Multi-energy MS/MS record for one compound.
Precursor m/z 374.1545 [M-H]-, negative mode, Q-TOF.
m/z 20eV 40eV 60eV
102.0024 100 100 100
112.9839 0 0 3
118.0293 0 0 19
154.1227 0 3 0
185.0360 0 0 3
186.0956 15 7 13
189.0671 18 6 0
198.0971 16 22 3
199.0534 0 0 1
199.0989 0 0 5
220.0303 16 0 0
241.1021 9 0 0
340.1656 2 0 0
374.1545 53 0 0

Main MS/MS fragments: 220.0303 C10H8N2O2S-, 198.0971 C10H16NOS-, 189.0671 C10H9N2O2-, 186.0956 C9H16NOS-, 102.0024 C3H4NOS-. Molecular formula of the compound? C19H25N3O3S. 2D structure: COc1cccc(-c2noc(CSCC(=O)NC3CCCCC3C)n2)c1. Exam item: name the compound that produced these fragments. 2-({[3-(3-methoxyphenyl)-1,2,4-oxadiazol-5-yl]methyl}sulfanyl)-N-(2-methylcyclohexyl)acetamide.
